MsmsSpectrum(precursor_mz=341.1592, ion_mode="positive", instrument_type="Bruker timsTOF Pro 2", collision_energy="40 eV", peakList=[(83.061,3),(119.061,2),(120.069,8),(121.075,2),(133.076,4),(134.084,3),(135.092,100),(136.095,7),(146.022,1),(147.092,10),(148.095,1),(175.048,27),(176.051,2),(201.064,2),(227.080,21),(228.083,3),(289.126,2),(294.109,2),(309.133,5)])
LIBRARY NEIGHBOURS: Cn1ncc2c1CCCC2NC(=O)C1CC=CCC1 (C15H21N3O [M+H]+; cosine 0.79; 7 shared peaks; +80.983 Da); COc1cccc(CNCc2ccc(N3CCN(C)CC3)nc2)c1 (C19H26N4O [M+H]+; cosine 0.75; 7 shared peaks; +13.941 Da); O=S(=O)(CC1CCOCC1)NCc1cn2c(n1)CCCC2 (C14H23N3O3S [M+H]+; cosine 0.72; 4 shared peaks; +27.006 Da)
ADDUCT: [M+H]+
FORMULA: C16H19F3N4O
PRECURSOR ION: C16H20F3N4O+
GROUPS: methoxy, pyridine, piperidine, imidazole, trifluoromethyl
NAME: 2-[4-methoxy-4-(1-methyl-1H-imidazol-2-yl)piperidin-1-yl]-5-(trifluoromethyl)pyridine
SMILES: COC1(c2nccn2C)CCN(c2ccc(C(F)(F)F)cn2)CC1
